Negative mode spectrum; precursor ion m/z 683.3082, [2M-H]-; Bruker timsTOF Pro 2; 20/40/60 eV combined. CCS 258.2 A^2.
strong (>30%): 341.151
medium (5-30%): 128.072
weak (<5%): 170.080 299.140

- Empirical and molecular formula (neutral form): C19H22N2O4
- Best-matching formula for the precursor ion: C38H43N4O8-
- Structure, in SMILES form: C1=Cc2ccccc2C(CC(=O)NC2(C(=O)O)CCCC2)N1C(C)=O
